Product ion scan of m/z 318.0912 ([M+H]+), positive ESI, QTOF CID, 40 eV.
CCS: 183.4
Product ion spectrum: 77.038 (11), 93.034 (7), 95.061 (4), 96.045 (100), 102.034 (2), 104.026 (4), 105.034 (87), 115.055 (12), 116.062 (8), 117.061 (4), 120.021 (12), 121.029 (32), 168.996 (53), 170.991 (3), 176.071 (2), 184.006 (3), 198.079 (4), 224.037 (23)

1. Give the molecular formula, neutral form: C15H15N3O3S
2. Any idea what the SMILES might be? S(=O)(=O)(NCC=C)c1cccc(C(=O)Nc2ccncc2)c1
